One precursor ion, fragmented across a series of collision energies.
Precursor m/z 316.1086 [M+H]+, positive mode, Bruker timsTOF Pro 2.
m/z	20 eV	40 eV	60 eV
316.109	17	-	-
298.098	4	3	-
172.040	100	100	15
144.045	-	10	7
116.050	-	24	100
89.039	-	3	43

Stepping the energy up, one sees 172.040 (C10H6NO2+) lose its lead to 116.050 (C8H6N+).
1. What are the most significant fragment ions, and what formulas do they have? 172.040 C10H6NO2+; 116.050 C8H6N+
2. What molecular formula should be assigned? C19H13N3O2
3. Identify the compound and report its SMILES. O=C(Nc1cccc2cccnc12)c1cccc2ccc(O)nc12
